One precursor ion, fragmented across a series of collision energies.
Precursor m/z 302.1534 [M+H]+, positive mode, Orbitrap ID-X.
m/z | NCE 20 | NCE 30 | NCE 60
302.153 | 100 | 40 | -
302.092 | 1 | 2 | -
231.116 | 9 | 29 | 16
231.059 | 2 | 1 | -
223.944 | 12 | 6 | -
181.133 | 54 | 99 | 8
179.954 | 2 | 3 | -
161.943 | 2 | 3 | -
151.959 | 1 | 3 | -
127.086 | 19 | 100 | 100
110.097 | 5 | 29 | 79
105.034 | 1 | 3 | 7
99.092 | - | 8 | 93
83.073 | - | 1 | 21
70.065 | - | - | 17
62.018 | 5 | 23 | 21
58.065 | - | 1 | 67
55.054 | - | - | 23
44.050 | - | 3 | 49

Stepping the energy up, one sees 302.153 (C13H24N3O3S+) lose its lead to 127.086 (C6H11N2O+).
Formula	C13H23N3O3S
Smiles	C1CN(C2CCN(C)C2=O)CCC1NS(=O)(=O)C1CC1
Name	N-[1-(1-methyl-2-oxopyrrolidin-3-yl)piperidin-4-yl]cyclopropanesulfonamide
